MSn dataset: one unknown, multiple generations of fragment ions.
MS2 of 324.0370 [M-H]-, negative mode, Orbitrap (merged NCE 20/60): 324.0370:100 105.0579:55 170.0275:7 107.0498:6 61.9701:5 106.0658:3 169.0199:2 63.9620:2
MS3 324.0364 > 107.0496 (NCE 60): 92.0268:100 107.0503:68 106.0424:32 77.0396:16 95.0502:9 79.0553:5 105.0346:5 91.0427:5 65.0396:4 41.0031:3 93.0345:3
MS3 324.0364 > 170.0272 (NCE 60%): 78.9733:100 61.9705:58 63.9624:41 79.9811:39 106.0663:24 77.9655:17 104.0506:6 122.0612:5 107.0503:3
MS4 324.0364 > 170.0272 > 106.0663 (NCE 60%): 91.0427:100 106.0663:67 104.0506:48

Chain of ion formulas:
C14H14NO4S2- -(C7H6O2S)-> C7H8NO2S-
Molecular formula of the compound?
C14H15NO4S2
Structure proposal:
Cc1ccc(S(=O)(=O)NS(=O)(=O)c2ccc(C)cc2)cc1
